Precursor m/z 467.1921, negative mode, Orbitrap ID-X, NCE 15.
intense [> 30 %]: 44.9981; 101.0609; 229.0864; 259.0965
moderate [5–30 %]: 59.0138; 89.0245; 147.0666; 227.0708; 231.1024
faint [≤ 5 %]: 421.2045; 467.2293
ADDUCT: [M+HCOO]-
FORMULA: C22H30O8
CLASS: Lipids and lipid-like molecules > Prenol lipids > Terpene lactones
NP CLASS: Terpenoids > Sesquiterpenoids
GROUPS: ester, lactone, alcohol
SMILES: C1(OC(=O)C(C)CC)C(OC(C)=O)C(CO)=CCCC(CO)=CC2OC(=O)C(=C)C21
